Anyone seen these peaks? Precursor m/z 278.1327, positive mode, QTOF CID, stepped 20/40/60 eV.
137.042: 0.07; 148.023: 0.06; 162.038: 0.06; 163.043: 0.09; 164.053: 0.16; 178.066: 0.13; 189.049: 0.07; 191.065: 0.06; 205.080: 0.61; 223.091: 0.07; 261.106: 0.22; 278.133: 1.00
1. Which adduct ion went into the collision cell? [M+H]+
2. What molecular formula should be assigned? C14H19N3OS
3. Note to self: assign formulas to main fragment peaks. 261.106 C14H17N2OS+; 223.091 C11H15N2OS+; 205.080 C11H13N2S+; 189.049 C10H9N2S+; 164.053 C9H10NS+
4. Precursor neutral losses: H3N (ammonia) to 261.106
5. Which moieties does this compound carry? primary amine, benzene ring, morpholine, thiazole
6. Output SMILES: N1(c2nc3c(C)cc(C)cc3s2)CCOC(CN)C1
